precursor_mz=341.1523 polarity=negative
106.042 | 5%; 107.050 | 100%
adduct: [M+HCOO]-
formula: C15H21FN2O3
rdbe: 6
groups: alcohol; urea; benzene ring; pyrrolidine
smiles: Cc1ccccc1OCCNC(=O)N1CC(F)CC1CO
instrument: Bruker timsTOF Pro 2
collision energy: 60 eV
ccs: 181.6
